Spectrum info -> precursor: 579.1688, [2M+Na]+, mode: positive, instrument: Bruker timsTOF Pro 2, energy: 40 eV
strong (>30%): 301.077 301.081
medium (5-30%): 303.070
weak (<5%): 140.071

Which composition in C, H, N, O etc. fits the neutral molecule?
C14H15FN2OS
RDBE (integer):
8
